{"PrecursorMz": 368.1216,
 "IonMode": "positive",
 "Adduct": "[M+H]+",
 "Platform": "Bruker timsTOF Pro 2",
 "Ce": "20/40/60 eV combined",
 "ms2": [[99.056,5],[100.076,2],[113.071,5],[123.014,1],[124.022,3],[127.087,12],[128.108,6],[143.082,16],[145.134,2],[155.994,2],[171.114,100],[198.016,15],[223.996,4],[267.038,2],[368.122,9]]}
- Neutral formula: C15H21N5O2S2
- 2D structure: C(CNC(=O)Nc1nc(-c2sccc2C)ns1)N1CCCOCC1
